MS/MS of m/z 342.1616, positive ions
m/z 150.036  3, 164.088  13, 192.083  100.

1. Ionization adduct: [M+H]+
2. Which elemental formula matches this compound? C19H20FN3O2
3. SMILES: NC(=O)Cc1ccc(NC(=O)c2ccc(N3CCCC3)c(F)c2)cc1
4. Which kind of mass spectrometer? Bruker timsTOF Pro 2
5. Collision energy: 40 eV
6. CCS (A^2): 188.9
